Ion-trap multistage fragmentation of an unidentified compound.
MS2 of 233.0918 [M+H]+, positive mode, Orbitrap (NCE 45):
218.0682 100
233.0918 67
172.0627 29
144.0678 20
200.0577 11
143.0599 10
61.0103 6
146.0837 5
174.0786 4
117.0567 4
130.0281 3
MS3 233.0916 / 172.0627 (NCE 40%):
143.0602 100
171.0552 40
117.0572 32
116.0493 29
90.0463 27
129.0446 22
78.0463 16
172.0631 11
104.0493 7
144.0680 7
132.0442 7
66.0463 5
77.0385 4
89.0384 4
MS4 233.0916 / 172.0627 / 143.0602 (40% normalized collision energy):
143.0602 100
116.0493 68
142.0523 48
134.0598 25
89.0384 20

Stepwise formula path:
C12H13N2O3+, minus C2H5O2 gives C10H8N2O+, minus CHO gives C9H7N2+
Formula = C12H12N2O3
Smiles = O=C(O)c1ccc2c(c1)NC(=O)C1CCCN21
